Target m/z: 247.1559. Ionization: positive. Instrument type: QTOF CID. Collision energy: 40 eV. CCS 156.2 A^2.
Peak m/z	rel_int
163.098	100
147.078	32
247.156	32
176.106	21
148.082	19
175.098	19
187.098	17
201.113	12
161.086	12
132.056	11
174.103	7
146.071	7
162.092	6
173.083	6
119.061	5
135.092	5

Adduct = [M+H]+
Formula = C13H18N4O
Smiles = Cc1nn(C)c2nccc(NCC3CCCO3)c12
